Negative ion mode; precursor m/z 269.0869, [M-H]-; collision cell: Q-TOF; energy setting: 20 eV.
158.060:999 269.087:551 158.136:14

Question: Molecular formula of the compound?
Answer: C14H14N4S
Question: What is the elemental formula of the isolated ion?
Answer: C14H13N4S-
Question: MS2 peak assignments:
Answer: 158.060 C8H6N4-
Question: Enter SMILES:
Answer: Cc1ccc(CNc2cccc(-c3nnc[nH]3)c2)s1
